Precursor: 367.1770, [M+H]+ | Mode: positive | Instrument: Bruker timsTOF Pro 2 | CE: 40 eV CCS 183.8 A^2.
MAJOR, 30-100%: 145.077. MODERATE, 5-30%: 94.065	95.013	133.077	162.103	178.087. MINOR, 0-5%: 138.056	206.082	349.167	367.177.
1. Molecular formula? C20H22N4O3
2. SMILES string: O=C(NCCc1cn2ccccc2n1)C1CCCN(C(=O)c2ccco2)C1
